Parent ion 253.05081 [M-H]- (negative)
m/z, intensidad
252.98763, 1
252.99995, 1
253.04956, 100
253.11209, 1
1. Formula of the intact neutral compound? C15H10O4
2. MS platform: Orbitrap ID-X
3. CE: NCE 20
